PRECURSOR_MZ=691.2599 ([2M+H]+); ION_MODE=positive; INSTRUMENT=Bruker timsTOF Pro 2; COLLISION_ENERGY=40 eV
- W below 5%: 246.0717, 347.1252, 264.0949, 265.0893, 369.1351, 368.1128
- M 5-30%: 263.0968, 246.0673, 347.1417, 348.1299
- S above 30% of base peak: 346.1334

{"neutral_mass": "345.1259", "formula": "C16H19N5O2S", "fragments": "346.1334 C16H20N5O2S+; 263.0968 C12H15N4OS+", "smiles": "CCc1ccccc1-n1cnnc1SCC(=O)NC1CNC(=O)C1"}
